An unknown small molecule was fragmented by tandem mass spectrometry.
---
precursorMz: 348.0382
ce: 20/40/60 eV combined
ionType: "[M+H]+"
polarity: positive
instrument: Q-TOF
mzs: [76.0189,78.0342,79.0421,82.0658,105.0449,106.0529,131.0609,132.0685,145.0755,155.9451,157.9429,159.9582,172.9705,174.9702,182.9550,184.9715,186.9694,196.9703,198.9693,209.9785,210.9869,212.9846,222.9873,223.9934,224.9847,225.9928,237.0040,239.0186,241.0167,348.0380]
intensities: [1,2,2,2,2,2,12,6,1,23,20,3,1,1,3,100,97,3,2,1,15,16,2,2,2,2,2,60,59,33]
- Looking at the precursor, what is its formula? C12H19BrN3O2S+
- What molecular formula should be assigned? C12H18BrN3O2S
- How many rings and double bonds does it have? 5
- What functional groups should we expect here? aniline nitrogen, sulfonamide, pyridine, piperidine, aryl bromide
- Identify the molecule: N-[1-(5-bromopyridin-2-yl)piperidin-4-yl]-N-methylmethanesulfonamide
- SMILES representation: CN(C1CCN(c2ccc(Br)cn2)CC1)S(C)(=O)=O
